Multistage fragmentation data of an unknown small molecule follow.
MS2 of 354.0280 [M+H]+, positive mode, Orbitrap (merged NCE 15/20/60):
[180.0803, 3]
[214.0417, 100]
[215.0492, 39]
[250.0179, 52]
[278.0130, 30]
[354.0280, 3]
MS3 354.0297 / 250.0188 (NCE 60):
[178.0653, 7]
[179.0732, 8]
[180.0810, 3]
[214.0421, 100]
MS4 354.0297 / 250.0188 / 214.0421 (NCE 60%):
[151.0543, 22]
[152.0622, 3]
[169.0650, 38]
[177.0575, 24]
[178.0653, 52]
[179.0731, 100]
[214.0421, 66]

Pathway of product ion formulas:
C16H14Cl2NO4+, minus C3H4O4 gives C13H10Cl2N+, minus ClH gives C13H9ClN+
FORMULA: C16H13Cl2NO4
NAME: Aceclofenac
SMILES: O=C(O)COC(=O)Cc1ccccc1Nc1c(Cl)cccc1Cl
